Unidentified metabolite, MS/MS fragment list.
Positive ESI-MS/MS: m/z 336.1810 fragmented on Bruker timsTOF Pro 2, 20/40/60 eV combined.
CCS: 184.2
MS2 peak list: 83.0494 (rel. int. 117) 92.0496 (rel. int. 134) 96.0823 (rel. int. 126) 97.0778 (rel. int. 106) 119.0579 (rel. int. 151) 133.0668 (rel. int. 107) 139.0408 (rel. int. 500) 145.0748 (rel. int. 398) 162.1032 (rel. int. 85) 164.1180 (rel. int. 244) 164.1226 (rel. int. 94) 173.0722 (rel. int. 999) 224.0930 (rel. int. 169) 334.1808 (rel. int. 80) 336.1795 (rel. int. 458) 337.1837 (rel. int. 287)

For [M+H]+ the neutral molecule weighs 336.1810 - 1.0073 = 335.1737.
Filtering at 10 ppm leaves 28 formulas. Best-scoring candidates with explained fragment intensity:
C19H21N5O -2.6 ppm, 74%
C16H22FN5O2 -6.1 ppm, 77%
C17H26N3O2P -7.6 ppm, 74%
C14H21N7O3 +9.4 ppm, 73%
Both C19H21N5O and C16H22FN5O2 account for the product ions equally. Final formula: C19H21N5O (-2.6 ppm, RDBE 12).
Breaking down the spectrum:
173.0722 C10H9N2O+, loss of C9H13N3
164.1180 C9H14N3+, loss of C10H8N2O
162.1032 C9H12N3+, loss of C10H10N2O
145.0748 C9H9N2+, loss of C10H13N3O
Substructure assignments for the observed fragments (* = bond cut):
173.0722 *C(=O)Cc1cn2cccc(C)c2n1
164.1180 *Nc1ccc(N2CCCC2)cn1
162.1032 *Nc1ccc(N2CCCC2)cn1
145.0748 *Cc1cn2cccc(C)c2n1
Answer: C19H21N5O, Cc1cccn2cc(CC(=O)Nc3ccc(N4CCCC4)cn3)nc12
